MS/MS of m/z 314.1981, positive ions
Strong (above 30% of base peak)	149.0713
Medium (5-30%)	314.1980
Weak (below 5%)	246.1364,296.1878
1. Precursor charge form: [M+H]+
2. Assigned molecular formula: C17H23N5O
3. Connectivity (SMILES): Cc1c(NC(=O)c2cccnc2N(C)C)cnn1C1CCCC1
4. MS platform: Bruker timsTOF Pro 2
5. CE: 20 eV
6. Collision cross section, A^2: 180.3
